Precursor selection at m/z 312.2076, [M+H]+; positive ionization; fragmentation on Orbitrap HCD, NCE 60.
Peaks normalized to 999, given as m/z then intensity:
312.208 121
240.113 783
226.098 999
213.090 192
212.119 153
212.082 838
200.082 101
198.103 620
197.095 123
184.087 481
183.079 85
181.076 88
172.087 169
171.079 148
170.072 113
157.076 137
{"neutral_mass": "311.1998", "fragments": "240.113 C14H14N3O+, 226.098 C13H12N3O+, 212.082 C12H10N3O+", "formula": "C19H25N3O", "class": "Organoheterocyclic compounds > Pyridines and derivatives > 3-pyridinecarbonitriles", "smiles": "CCCCCc1nc(N)c(C#N)c(-c2ccco2)c1CCCC", "name": "2-amino-5-butyl-4-(furan-2-yl)-6-pentylpyridine-3-carbonitrile"}
